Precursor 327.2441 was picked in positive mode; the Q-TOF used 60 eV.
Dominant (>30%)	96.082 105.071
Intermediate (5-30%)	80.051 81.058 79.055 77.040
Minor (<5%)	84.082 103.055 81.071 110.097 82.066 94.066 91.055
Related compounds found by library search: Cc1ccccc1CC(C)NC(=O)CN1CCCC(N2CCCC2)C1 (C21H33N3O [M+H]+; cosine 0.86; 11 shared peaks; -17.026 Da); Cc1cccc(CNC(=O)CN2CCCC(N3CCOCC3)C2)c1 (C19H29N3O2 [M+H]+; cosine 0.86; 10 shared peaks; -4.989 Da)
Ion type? [M+H]+
What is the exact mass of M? 326.2358
Composition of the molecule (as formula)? C21H30N2O
Informative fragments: 84.082 = tetrahydropyridinium (piperidine type); 77.040 = phenyl
What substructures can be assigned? amide; secondary amine; benzene ring; piperidine
Compound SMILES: Cc1cccc(C2(CNC(=O)C3CC34CCCNC4)CCCC2)c1
